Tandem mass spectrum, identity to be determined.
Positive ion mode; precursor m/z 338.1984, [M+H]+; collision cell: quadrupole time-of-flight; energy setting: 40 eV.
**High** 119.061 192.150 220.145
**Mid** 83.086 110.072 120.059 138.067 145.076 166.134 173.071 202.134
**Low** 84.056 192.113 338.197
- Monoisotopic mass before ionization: 337.1903
- Precursor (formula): C19H24N5O+
- Annotate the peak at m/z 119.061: C7H7N2+
- How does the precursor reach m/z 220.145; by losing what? C7H6N2
- Composition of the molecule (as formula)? C19H23N5O
- Which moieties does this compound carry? amide, benzene ring, imidazole, pyrazole
- Can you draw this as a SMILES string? c1cccc2ncn(C(C)C(=O)Nc3cc(C4CCCCC4)[nH]n3)c12
